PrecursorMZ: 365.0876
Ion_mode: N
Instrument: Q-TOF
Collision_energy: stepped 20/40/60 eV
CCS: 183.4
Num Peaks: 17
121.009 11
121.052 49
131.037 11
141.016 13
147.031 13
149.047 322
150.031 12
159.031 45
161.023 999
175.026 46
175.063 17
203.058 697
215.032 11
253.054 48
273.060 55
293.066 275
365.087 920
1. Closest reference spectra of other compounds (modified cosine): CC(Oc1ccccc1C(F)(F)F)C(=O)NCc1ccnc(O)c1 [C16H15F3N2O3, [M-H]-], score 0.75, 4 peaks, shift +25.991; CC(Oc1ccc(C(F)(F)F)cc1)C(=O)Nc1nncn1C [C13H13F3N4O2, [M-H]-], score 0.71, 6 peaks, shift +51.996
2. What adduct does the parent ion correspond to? [M-H]-
3. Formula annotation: C16H13F3N4O3
4. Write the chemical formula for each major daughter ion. 175.026 C7H3N4O2-; 161.023 C7H4F3O-; 159.031 C7H3N4O-; 149.047 C6H5N4O-; 121.052 C5H5N4-
5. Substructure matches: amide, benzene ring, furan, trifluoromethyl
6. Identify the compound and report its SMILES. CC(Oc1ccccc1C(F)(F)F)C(=O)Nc1nnc(-c2ccoc2)[nH]1
7. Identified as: N-[5-(furan-3-yl)-4H-1,2,4-triazol-3-yl]-2-[2-(trifluoromethyl)phenoxy]propanamide
